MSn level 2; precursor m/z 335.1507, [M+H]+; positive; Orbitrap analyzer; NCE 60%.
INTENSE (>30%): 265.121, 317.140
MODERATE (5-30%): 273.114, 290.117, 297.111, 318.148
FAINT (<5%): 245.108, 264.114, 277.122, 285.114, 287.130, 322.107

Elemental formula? C19H18N4O2. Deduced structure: ON=C1CCc2cc(-c3cn(CCO)nc3-c3ccncc3)ccc21.
